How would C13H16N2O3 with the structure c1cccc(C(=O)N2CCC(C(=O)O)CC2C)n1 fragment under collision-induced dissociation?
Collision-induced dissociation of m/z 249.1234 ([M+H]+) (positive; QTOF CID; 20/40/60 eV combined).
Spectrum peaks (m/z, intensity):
[78.035, 100] C5H4N+; [106.029, 38] C6H4NO+; [123.056, 9] C6H7N2O+; [126.092, 10] C7H12NO+; [135.056, 9] C7H7N2O+; [203.119, 9] C12H15N2O+; [231.113, 67] C13H15N2O2+; [249.124, 93] C13H17N2O3+
